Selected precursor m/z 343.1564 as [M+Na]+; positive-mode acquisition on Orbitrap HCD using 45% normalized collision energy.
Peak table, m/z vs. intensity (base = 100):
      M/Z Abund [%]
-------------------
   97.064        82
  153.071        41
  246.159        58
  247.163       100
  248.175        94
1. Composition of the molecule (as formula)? C16H24N4OS
2. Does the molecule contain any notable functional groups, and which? amide, pyrazole, thiazole
3. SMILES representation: Cc1csc(C(C)(C)NC(=O)c2cc(C)n(C(C)(C)C)n2)n1
